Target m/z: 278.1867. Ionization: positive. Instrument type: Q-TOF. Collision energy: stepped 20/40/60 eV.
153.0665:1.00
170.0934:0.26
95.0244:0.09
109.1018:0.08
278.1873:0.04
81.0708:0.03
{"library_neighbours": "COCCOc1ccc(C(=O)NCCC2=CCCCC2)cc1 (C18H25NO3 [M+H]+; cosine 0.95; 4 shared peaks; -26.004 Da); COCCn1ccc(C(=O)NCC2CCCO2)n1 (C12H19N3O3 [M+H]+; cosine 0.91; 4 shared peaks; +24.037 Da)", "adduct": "[M+H-H2O]+", "candidate_formulas": "C15H25N3O3 (+1.3 ppm), C13H27F2N3S (+2.1 ppm), C8H22FN9O2 (+6.6 ppm); 13 CHNOPSFCl formulas within 10 ppm", "formula": "C15H25N3O3", "groups": "amide, alcohol, methoxy, pyrazole", "smiles": "c1cn(CCOC)nc1C(=O)NCC1(O)CCCCCC1", "name": "N-[(1-hydroxycycloheptyl)methyl]-1-(2-methoxyethyl)-1H-pyrazole-3-carboxamide"}
